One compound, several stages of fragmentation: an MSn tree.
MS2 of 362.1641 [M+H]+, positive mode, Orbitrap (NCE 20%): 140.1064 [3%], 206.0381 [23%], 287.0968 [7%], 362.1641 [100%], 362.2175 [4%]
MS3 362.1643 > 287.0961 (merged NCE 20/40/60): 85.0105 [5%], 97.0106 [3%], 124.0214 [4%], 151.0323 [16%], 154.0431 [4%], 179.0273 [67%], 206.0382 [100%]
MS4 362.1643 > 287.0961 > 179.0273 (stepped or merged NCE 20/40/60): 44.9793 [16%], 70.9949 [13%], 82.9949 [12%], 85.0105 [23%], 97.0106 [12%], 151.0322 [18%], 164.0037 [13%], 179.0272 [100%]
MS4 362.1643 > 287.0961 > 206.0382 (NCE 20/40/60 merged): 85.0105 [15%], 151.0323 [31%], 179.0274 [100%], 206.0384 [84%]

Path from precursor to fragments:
C17H24N5O2S+ -(C3H9NO)-> C14H15N4OS+ -(C5H7N)-> C9H8N3OS+
- Molecular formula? C17H23N5O2S
- What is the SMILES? CCc1csc(-n2cc(C(=O)N3CCC4OCCN(C)C4C3)cn2)n1
